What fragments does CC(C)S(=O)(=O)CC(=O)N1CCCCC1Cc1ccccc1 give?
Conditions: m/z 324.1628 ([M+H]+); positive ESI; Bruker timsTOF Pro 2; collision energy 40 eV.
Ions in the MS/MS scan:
91.055 100.0 C7H7+
117.070 78.8 C9H9+
126.092 32.8 C7H12NO+
129.070 15.8 C10H9+
130.078 14.6 C10H10+
131.086 18.2 C10H11+
143.086 12.8 C11H11+
157.102 13.7 C12H13+
158.109 14.4 C12H14+
159.117 10.8 C12H15+
176.144 21.9 C12H18N+
202.123 12.9 C13H16NO+
